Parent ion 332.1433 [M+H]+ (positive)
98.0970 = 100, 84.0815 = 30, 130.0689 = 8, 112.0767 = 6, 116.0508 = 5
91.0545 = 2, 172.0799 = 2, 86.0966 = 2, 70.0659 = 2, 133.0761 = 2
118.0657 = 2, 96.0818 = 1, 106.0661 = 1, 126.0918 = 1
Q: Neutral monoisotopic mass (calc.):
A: 331.1354
Q: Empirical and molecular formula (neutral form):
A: C17H21N3O2S
Q: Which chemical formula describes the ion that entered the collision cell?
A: C17H22N3O2S+
Q: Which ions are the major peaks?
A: 130.0689 C6H12NS+, 112.0767 C6H10NO+, 98.0970 C6H12N+, 84.0815 C5H10N+
Q: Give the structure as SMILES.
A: Cc1ccccc1-c1noc(CSCC(=O)N2CCCCC2)n1
Q: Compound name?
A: 2-({[3-(2-methylphenyl)-1,2,4-oxadiazol-5-yl]methyl}sulfanyl)-1-(piperidin-1-yl)ethan-1-one
Q: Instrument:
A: Bruker timsTOF Pro 2
Q: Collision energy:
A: 60 eV
Q: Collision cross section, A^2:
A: 178.7
